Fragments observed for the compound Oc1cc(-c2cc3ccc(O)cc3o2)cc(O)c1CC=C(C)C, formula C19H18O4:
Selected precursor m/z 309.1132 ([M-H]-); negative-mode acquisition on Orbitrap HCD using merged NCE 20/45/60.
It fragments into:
| 109.0652 | 52 |,
| 157.0286 | 22 |,
| 199.0392 | 26 |,
| 225.0547 | 47 |,
| 226.0625 | 233 |,
| 253.0496 | 84 |,
| 254.0576 | 154 |,
| 265.0496 | 26 |,
| 309.1132 | 1000 |
